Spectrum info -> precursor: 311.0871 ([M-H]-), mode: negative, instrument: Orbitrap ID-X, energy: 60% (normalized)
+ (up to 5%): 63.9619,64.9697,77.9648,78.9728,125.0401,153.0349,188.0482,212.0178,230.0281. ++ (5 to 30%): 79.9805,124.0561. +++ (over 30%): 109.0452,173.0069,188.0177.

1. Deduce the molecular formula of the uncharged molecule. C14H17FN2O3S
2. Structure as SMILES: Cc1cc(F)ccc1S(=O)(=O)NCC(O)c1cccn1C
